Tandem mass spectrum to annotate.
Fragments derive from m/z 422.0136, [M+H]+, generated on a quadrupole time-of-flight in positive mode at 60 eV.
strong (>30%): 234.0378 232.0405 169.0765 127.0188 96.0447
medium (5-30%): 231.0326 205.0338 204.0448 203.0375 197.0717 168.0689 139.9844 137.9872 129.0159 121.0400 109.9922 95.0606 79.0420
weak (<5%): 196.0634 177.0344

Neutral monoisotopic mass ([M+H]+): 422.0136 - 1.0073 = 421.0063 Da
formula_candidates=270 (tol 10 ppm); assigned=C18H13Cl2N3O3S; error=+2.0 ppm; rdbe=13
Fragment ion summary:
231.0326 C12H8ClN2O+, loss of C6H6ClNO2S
197.0717 C12H9N2O+, loss of C6H5Cl2NO2S
169.0765 C11H9N2+, loss of C7H5Cl2NO3S
121.0400 C6H5N2O+, loss of C12H9Cl2NO2S
95.0606 C5H7N2+, loss of C13H7Cl2NO3S
Assign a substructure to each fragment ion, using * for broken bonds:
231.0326 *c1ccc(Cl)c(C(=O)Nc2cccnc2)c1
197.0717 *c1ccc(*)c(C(=O)Nc2cccnc2)c1
121.0400 *C(=O)Nc1cccnc1
95.0606 *Nc1cccnc1
Record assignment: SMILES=O=C(Nc1cccnc1)c1cc(S(=O)(=O)Nc2ccc(Cl)cc2)ccc1Cl; formula=C18H13Cl2N3O3S
